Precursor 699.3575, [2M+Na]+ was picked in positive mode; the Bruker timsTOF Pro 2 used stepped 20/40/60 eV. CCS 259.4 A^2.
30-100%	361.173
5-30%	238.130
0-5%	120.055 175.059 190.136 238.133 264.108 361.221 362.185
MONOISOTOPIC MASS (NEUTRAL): 338.1855
State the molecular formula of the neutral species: C18H22N6O
Assign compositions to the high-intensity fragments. 361.173 C18H22N6NaO+
Please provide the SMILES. O=C(NCc1cc[nH]n1)NCc1nccn1CCCc1ccccc1
